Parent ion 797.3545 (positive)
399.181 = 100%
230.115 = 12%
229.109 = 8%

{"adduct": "[2M+H]+", "formula": "C24H22N4O2", "fragments": "399.181 C24H23N4O2+; 229.109 C12H13N4O+", "smiles": "CC(Oc1ccc(-c2ccccc2)cc1)C(=O)Nc1cccc(-c2nncn2C)c1", "instrument": "Bruker timsTOF Pro 2", "collision_energy": "20/40/60 eV combined", "ccs": "281.5"}
